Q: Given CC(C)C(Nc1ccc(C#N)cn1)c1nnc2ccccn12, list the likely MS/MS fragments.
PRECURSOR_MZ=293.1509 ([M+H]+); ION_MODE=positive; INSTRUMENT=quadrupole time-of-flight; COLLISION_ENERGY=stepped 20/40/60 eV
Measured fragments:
120.0560 : 100 = C6H6N3+; 293.1515 : 26 = C16H17N6+; 93.0448 : 17 = C5H5N2+; 174.1032 : 16 = C10H12N3+; 123.0919 : 6; 78.0337 : 2 = C5H4N+
103.0293 : 2 = C6H3N2+; 132.0560 : 2 = C7H6N3+
